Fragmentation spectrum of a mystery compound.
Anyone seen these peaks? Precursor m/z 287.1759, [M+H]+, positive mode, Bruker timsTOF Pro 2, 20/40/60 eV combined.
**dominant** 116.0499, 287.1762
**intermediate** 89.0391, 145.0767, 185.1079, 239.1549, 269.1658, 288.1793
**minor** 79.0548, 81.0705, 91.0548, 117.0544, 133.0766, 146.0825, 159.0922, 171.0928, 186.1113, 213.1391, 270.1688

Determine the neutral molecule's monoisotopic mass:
286.1681
Main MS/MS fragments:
269.1658 C17H21N2O+; 239.1549 C16H19N2+; 185.1079 C12H13N2+; 145.0767 C9H9N2+; 116.0499 C8H6N+; 89.0391 C7H5+
What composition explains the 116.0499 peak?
C8H6N+
Chemical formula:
C17H22N2O2
Any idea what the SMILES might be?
N#Cc1ccccc1CN1CCCC1C1COCCC1O
